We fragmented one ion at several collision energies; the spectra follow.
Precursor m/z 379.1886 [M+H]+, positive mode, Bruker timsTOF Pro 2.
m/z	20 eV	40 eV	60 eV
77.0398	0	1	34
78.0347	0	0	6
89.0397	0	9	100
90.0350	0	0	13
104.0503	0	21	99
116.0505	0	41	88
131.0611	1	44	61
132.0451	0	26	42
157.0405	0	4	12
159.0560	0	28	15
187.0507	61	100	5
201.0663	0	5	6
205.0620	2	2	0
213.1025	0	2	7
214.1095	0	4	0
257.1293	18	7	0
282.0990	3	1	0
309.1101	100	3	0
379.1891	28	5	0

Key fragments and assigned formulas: 309.1101 C15H13N6O2+; 159.0560 C9H7N2O+; 157.0405 C9H5N2O+; 131.0611 C8H7N2+. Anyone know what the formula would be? C20H22N6O2. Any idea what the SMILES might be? Cn1cc(-c2noc(-c3cc(C4CC4)nc4onc(CC(C)(C)C)c34)n2)cn1.
